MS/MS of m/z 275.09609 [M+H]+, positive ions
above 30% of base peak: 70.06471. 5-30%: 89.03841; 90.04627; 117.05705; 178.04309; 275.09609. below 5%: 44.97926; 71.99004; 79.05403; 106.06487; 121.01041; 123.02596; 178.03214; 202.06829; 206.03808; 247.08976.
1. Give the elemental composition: C13H14N4OS
2. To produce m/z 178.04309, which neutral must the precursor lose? C5H7NO
3. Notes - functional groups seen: amide, secondary amine, benzene ring, pyrrolidine
4. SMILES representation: c1(-c2ccccc2)nnsc1NC(=O)C1CCCN1
5. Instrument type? Orbitrap ID-X, MSn scans merged into one pseudo-MS2
6. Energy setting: merged NCE 20/30/40/60
